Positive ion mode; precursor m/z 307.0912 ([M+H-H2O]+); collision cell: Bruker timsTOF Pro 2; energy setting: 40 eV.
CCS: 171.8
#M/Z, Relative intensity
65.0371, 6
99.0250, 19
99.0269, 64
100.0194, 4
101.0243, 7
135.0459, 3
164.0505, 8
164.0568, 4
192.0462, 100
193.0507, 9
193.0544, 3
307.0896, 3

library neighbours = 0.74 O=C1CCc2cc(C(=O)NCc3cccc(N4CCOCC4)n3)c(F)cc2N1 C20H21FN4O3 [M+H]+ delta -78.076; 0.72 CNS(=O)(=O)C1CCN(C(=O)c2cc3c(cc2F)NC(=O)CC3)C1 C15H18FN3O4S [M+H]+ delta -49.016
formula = C15H17FN2O3S
fragments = 192.0462 C10H7FNO2+; 164.0505 C9H7FNO+; 101.0243 C7H3N+
groups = amide; lactam; alcohol; thioether; benzene ring; aryl fluoride
smiles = O=C1CCc2cc(C(=O)NCC3(O)CCSC3)c(F)cc2N1
